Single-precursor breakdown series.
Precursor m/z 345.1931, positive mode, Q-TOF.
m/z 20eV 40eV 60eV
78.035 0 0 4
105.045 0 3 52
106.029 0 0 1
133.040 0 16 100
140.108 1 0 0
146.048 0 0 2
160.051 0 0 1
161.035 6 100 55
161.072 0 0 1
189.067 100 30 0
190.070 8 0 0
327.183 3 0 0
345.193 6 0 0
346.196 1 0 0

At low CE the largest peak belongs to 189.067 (C10H9N2O2+); by high CE, 133.040 (C7H5N2O+) is largest.
1. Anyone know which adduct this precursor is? [M+H]+
2. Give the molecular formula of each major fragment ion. 189.067 C10H9N2O2+, 161.035 C8H5N2O2+, 133.040 C7H5N2O+, 105.045 C6H5N2+
3. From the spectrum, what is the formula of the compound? C18H24N4O3
4. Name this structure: N-(4,4-diethyl-2-oxopyrrolidin-3-yl)-2-ethoxy-1H-1,3-benzodiazole-5-carboxamide
5. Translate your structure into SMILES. CCOc1nc2cc(C(=O)NC3C(=O)NCC3(CC)CC)ccc2[nH]1
